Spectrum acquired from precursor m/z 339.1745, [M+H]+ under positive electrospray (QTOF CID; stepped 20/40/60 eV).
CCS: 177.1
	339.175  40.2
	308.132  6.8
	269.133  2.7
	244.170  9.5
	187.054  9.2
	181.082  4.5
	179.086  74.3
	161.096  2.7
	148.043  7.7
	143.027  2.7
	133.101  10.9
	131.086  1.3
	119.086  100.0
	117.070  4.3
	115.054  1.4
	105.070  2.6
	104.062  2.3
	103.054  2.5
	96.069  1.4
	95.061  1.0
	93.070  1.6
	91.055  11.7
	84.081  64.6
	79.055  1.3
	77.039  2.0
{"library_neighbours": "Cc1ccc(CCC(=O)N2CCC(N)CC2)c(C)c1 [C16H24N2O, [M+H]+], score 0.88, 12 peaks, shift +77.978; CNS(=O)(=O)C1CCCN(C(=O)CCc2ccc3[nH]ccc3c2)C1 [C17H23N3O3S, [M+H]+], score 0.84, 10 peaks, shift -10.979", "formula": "C17H26N2O3S", "precursor_ion": "C17H27N2O3S+", "groups": "amide; sulfonamide; benzene ring; piperidine", "smiles": "CNS(=O)(=O)C1CCCN(C(=O)CCc2ccc(C)cc2C)C1"}
